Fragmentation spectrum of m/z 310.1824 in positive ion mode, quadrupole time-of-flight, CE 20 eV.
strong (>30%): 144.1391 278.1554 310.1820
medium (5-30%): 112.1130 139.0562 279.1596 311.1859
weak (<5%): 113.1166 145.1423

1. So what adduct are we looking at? [M+H]+
2. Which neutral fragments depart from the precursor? CH4O (methanol) to 278.1554
3. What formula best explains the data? C17H24FNO3
4. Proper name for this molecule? 2-(5-fluoro-2-methoxyphenyl)-1-[3-(methoxymethyl)azepan-1-yl]ethan-1-one
5. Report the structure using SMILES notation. c1(F)ccc(OC)c(CC(=O)N2CCCCC(COC)C2)c1
